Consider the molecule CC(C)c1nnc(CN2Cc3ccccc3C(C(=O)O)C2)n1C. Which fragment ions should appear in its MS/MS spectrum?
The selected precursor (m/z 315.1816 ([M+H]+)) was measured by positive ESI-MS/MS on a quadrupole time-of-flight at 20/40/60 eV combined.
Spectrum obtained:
**S (> 30 %)** 190.0875 315.1822
**M (5–30 %)** 103.0549 117.0670 126.1033 130.0659 132.0816 162.0922
**W (≤ 5 %)** 115.0549 144.0816
